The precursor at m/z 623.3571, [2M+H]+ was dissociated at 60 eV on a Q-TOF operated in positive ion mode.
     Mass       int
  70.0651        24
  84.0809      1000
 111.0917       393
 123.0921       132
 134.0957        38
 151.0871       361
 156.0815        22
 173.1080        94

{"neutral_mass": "311.1746", "formula": "C17H21N5O", "smiles": "CC1Cc2ccccc2N1C(=O)c1cn(CC2CCCN2)nn1"}
